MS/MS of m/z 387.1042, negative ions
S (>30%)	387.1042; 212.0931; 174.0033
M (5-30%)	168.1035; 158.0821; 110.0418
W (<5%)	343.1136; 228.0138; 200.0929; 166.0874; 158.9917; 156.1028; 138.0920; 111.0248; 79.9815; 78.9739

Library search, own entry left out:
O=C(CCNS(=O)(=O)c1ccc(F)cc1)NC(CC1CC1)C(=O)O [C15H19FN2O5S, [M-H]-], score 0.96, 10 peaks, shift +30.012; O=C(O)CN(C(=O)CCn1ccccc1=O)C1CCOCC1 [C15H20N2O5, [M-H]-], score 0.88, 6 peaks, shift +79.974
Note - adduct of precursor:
[M-H]-
Neutral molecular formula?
C16H21FN2O6S
Which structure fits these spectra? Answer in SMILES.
O=C(CCNS(=O)(=O)c1ccc(F)cc1)NC(C(=O)O)C1CCCOC1
MS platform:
Bruker timsTOF Pro 2
Which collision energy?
20/40/60 eV combined
CCS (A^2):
185.2
